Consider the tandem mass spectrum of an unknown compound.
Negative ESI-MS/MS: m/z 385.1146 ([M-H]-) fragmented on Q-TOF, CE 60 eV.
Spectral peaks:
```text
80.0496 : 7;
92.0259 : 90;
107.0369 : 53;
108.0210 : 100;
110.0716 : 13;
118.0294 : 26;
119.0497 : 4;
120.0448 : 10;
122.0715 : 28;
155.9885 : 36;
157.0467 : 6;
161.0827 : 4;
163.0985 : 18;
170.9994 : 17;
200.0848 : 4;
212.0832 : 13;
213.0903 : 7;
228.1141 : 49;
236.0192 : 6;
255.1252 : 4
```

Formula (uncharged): C16H20F2N4O3S. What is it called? 4-(2,2-difluoroethoxy)-N-{2-ethyl-5H,6H,7H,8H-[1,2,4]triazolo[1,5-a]pyridin-6-yl}benzene-1-sulfonamide. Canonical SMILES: CCc1nc2n(n1)CC(NS(=O)(=O)c1ccc(OCC(F)F)cc1)CC2.
